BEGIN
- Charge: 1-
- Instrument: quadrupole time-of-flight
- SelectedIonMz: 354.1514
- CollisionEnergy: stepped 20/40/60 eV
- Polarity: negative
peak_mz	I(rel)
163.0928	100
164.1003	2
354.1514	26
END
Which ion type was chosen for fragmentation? [M-H]-
Based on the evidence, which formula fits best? C21H22FNO3
Assign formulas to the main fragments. 163.0928 C11H12F-
Best-matching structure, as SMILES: c1cc(C(=O)OC)ccc1CNC(=O)C1(c2cccc(F)c2)CCCC1
